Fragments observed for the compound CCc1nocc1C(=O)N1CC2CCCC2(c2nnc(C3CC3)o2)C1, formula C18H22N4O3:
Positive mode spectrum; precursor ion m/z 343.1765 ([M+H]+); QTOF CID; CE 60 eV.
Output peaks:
strong (>30%): 68.013 [C3H2NO+] 81.071 [C6H9+] 96.008 [C4H2NO2+] 110.097 [C7H12N+] 177.102 [C10H13N2O+] 191.119 [C11H15N2O+]
medium (5-30%): 108.081 [C7H10N+] 152.118 [C8H14N3+]
Collision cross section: 181.9
